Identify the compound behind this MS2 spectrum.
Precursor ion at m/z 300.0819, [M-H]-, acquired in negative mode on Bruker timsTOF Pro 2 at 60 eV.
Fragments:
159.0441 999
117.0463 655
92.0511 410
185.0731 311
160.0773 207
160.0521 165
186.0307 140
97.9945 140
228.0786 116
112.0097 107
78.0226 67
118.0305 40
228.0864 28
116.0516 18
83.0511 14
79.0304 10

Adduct [M-H]- -> M = 300.0819 + 1.0073 = 301.0892 Da
Taking C15H15N3O2S from the 44 candidates at 10 ppm (+2.3 ppm error, RDBE 10).
With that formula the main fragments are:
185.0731 C11H9N2O-, loss of C4H5NOS
160.0773 C10H10NO-, loss of C5H4N2OS
159.0441 C10H7O2-, loss of C5H7N3S
117.0463 C7H5N2-, loss of C8H9NO2S
92.0511 C6H6N-, loss of C9H8N2O2S
Matched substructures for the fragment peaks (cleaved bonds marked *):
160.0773 *c1ccc(NC(=O)C2CC2)cc1
92.0511 *Nc1ccc(*)cc1
Compound: 4-cyclopropaneamido-N-(5-methyl-1,3-thiazol-2-yl)benzamide. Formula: C15H15N3O2S. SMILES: N(C(=O)C1CC1)c1ccc(C(=O)Nc2ncc(C)s2)cc1.
Isomers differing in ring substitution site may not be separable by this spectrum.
